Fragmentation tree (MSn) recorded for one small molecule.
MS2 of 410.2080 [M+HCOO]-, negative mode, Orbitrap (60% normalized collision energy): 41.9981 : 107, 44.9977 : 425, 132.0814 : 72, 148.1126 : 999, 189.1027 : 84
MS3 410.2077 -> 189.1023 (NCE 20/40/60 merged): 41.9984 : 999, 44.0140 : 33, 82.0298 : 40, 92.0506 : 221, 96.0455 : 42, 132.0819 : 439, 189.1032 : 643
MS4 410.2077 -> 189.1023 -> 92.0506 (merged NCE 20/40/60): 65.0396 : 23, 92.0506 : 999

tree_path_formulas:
C23H28N3O4- -(C12H15NO3)-> C11H13N2O- -(C5H7NO)-> C6H6N-
FORMULA: C22H27N3O2
SMILES: CC(C)(C)c1ccc(NC(=O)NCC2CC(=O)N(c3ccccc3)C2)cc1
